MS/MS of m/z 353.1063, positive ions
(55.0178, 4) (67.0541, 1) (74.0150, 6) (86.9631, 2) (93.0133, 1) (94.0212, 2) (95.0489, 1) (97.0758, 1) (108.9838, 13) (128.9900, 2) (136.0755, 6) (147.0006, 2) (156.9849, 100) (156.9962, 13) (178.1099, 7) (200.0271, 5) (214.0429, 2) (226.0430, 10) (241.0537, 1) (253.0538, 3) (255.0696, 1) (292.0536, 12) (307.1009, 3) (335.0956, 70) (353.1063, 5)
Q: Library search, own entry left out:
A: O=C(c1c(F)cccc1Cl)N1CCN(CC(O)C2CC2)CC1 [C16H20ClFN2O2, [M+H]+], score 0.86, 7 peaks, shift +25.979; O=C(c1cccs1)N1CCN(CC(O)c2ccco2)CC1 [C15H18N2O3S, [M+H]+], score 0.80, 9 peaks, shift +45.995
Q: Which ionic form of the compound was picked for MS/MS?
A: [M+H]+
Q: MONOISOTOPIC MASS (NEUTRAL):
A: 352.0990
Q: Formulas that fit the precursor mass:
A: C17H18ClFN2O3 (+0.1 ppm), C18H22ClO3P (-1.4 ppm), C14H25Cl2F3S (-4.5 ppm); 50 CHNOPSFCl formulas within 5 ppm
Q: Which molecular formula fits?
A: C17H18ClFN2O3
Q: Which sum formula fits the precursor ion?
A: C17H19ClFN2O3+
Q: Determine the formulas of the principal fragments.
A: 335.0956 C17H17ClFN2O2+; 156.9849 C7H3ClFO+; 108.9838 C6H2Cl+
Q: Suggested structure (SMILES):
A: O=C(c1c(F)cccc1Cl)N1CCN(CC(O)c2ccco2)CC1
Q: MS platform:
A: Orbitrap ID-X, MSn scans merged into one pseudo-MS2
Q: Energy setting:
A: stepped or merged NCE 20/30/40/60
